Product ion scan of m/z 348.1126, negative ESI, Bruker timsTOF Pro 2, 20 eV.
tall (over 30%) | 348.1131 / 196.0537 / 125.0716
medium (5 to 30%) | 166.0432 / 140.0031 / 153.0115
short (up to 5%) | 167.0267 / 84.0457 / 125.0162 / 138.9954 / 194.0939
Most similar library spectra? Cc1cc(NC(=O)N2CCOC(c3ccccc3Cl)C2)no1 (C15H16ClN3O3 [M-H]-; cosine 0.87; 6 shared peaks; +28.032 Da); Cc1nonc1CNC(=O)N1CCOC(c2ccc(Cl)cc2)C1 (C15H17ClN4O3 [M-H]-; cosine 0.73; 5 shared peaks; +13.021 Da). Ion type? [M-H]-. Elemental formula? C17H20ClN3O3. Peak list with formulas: 196.0537 C10H11ClNO-, 166.0432 C9H9ClN-, 125.0716 C6H9N2O-. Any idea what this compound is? 2-(3-chlorophenyl)-N-[5-(propan-2-yl)-1,2-oxazol-3-yl]morpholine-4-carboxamide. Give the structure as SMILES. CC(C)c1cc(NC(=O)N2CCOC(c3cccc(Cl)c3)C2)no1.
